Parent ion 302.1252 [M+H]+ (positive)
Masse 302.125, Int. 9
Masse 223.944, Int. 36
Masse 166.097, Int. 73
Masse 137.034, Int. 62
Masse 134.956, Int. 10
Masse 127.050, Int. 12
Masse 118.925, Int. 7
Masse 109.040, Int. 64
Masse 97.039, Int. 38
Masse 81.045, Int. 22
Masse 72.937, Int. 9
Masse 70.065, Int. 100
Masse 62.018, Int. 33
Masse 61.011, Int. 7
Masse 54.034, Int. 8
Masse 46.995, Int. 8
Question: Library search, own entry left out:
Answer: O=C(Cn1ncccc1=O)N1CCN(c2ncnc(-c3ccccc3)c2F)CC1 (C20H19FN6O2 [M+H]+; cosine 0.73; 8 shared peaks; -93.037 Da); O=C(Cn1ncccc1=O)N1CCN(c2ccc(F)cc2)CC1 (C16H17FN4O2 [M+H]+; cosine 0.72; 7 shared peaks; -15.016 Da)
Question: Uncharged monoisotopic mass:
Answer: 301.1175
Question: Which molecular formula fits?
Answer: C14H15N5O3
Question: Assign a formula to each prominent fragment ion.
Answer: 166.097 C8H12N3O+, 109.040 C5H5N2O+, 70.065 C4H8N+
Question: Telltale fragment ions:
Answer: 70.065 = pyrrolinium (proline/pyrrolidine immonium)
Question: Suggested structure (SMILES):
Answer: O=C(Cn1ncccc1=O)N1CCC(Oc2cnccn2)C1
Question: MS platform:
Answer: Orbitrap ID-X, MSn scans merged into one pseudo-MS2
Question: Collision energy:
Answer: merged NCE 15/20/40/60
